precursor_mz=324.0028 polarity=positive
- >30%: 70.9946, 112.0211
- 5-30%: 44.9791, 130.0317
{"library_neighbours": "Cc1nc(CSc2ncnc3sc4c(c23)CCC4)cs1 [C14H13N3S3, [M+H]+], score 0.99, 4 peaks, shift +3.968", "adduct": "[M+H]+", "candidate_formulas": "C13H10ClN3OS2 (+0.4 ppm), C18H4ClF2NO (+1.8 ppm), C10H11ClNO7P (-2.0 ppm), C11H12ClFNO3PS (+2.2 ppm), C8H10ClF4N3S2 (+4.5 ppm); 40 CHNOPSFCl formulas within 5 ppm", "formula": "C13H10ClN3OS2", "smiles": "Cc1nc(CSc2nnc(-c3ccc(Cl)cc3)o2)cs1", "instrument": "Orbitrap ID-X", "collision_energy": "NCE 60%"}
